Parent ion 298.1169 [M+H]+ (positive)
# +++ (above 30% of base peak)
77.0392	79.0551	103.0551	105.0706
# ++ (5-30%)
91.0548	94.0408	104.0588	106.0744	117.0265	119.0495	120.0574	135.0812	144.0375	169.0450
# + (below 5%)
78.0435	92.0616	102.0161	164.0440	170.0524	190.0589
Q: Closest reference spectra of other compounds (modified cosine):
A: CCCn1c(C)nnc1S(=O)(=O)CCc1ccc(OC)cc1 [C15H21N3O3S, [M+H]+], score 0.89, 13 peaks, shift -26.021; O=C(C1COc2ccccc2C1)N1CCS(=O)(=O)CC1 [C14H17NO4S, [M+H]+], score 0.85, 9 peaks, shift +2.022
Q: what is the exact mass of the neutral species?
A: 297.1089
Q: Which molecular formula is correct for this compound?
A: C14H14F3N3O
Q: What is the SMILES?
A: COc1ccccc1C(C)Nc1nccc(C(F)(F)F)n1
Q: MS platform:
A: Bruker timsTOF Pro 2
Q: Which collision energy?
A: 60 eV
Q: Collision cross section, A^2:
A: 162.7
